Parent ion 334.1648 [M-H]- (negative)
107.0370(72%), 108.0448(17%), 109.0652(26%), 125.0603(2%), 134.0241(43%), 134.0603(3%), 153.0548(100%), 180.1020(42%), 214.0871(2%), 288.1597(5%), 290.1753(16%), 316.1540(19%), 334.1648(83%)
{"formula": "C18H25NO5", "smiles": "CCOCCOc1cccc(NC(=O)C2CCCCC2C(=O)O)c1", "instrument": "Orbitrap ID-X", "collision_energy": "NCE 20/30/60 merged"}
